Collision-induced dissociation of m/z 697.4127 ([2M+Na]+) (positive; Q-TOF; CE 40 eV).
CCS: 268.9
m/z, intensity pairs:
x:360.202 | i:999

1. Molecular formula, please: C16H27N5O3
2. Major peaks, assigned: 360.202 C16H27N5NaO3+
